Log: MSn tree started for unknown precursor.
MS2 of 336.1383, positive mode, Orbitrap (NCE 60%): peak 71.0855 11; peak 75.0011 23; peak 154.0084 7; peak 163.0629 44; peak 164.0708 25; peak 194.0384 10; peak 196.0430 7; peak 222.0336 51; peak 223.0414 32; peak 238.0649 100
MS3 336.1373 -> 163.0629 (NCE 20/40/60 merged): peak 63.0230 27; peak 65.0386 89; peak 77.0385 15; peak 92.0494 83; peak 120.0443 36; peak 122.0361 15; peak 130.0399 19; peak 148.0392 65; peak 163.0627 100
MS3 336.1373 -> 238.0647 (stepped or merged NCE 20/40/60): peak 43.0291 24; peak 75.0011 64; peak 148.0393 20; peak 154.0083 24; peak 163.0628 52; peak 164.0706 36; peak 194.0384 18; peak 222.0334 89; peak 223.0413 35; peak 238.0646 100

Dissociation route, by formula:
C16H22N3O3S+ -(C6H10O)-> C10H12N3O2S+
Which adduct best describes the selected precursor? [M+H]+
Which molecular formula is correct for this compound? C16H21N3O3S
Enter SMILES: CCC(CC)C(=O)Nc1nnc(-c2ccc(OC)c(OC)c2)s1
